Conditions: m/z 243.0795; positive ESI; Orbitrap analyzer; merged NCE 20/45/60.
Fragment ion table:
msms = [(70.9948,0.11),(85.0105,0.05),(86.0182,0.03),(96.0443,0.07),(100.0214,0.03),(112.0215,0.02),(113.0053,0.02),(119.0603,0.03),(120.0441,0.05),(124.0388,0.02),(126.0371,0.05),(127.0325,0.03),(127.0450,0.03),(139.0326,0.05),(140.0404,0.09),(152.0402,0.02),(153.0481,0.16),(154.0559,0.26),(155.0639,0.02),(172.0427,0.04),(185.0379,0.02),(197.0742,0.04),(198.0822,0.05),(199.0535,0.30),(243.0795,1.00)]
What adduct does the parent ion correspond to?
[M+H]+
Which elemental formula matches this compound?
C10H14N2O3S
What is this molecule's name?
2-[4-methyl-2-(morpholin-4-yl)-1,3-thiazol-5-yl]acetic acid
Connectivity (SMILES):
Cc1nc(N2CCOCC2)sc1CC(=O)O
